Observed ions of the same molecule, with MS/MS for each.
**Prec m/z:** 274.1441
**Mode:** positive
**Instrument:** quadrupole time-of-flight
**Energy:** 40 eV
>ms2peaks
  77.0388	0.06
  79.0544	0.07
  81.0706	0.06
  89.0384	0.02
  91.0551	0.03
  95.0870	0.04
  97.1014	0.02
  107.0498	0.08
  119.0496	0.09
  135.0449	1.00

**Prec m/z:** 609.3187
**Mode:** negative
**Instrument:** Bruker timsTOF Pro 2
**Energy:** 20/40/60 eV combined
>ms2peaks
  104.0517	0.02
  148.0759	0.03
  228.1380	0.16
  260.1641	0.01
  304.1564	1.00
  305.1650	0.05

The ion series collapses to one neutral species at 305.1630 from 274.1441 as [M+H-CH3OH]+; 305.1630 from 609.3187 as [2M-H]-.
Best-fit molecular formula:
C17H23NO4
Assign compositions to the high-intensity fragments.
from the [2M-H]- precursor, 304.1564 C17H22NO4-, 228.1380 C15H18NO-
In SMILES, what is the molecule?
c1(C(=O)O)cccc(CNC(=O)CC2CCCC(OC)C2)c1
